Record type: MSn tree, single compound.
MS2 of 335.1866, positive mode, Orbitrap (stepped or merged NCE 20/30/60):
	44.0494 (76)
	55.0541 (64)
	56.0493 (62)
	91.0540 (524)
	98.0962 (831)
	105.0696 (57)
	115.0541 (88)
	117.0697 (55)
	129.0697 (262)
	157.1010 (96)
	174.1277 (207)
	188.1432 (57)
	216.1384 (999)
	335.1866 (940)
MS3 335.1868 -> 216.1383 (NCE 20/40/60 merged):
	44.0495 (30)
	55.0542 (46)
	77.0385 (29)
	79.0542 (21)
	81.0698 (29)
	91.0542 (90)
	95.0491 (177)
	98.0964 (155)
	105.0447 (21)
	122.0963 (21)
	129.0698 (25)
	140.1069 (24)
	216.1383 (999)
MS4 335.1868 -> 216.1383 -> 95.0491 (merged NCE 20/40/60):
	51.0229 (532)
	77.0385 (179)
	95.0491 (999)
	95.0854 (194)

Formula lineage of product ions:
C20H23N4O+ -(C6H5N3)-> C14H18NO+ -(C8H11N)-> C6H7O+
Adduct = [M+H]+
Formula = C20H22N4O
Smiles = O=C(Cn1nnc2ccccc21)N1CCCCCC1c1ccccc1
